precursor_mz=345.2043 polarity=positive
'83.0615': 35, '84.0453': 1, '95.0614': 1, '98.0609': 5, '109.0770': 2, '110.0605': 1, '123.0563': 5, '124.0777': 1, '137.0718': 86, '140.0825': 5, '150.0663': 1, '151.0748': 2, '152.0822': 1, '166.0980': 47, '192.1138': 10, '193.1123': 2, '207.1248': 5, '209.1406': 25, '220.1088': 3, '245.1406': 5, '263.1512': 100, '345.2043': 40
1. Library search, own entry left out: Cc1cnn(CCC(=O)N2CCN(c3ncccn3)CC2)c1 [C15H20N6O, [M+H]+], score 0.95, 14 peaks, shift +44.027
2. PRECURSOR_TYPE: [M+H]+
3. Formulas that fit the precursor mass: C17H24N6O2 (+2.8 ppm), C11H26F2N6O4 (-3.9 ppm), C10H29N6O5P (+9.6 ppm); 38 CHNOPSFCl formulas within 10 ppm
4. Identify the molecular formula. C17H24N6O2
5. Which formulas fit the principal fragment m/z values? 263.1512 C13H19N4O2+; 209.1406 C10H17N4O+; 166.0980 C8H12N3O+; 137.0718 C7H9N2O+; 83.0615 C4H7N2+
6. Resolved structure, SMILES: COc1cc(C)nc(N2CCN(C(=O)CCn3cc(C)cn3)CC2)n1
7. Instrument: Bruker timsTOF Pro 2
8. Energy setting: stepped 20/40/60 eV
9. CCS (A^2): 183.9
